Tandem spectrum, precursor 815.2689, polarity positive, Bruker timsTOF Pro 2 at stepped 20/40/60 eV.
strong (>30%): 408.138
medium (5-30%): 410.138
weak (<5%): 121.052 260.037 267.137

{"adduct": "[2M+H]+", "formula": "C22H21N3O3S"}
